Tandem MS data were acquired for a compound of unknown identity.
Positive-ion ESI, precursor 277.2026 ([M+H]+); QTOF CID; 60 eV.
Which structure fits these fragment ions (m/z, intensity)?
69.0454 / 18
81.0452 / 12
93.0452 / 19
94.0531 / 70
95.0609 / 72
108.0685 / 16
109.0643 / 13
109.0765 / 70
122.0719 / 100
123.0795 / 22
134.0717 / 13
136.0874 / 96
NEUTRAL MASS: 276.1950
FORMULA: C15H24N4O
RDBE: 6
GROUPS: alcohol; tertiary amine; aniline nitrogen; piperazine; pyrimidine
SMILES: C=CCCC(O)CN1CCN(c2ccnc(C)n2)CC1
